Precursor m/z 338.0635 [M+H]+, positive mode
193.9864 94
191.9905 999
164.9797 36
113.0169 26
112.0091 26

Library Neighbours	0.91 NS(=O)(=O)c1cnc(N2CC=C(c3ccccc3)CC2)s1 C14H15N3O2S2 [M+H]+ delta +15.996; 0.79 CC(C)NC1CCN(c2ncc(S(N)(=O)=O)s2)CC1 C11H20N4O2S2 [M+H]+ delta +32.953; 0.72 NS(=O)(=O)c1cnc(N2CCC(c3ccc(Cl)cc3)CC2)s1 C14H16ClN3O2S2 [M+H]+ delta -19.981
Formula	C14H15N3O3S2
Precursor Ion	C14H16N3O3S2+
Fragments	164.9797 C3H5N2O2S2+
Groups	phenol; sulfonamide; benzene ring; thiazole
Smiles	NS(=O)(=O)c1cnc(N2CC=C(c3ccc(O)cc3)CC2)s1
Instrument	Bruker timsTOF Pro 2
Collision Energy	40 eV
Ccs	183.2
